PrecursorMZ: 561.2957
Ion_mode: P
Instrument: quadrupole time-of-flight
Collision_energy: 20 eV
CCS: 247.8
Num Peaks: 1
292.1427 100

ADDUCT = [2M+Na]+
NEUTRAL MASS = 269.1528
FORMULA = C16H19N3O
FRAGMENTS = 292.1427 C16H19N3NaO+
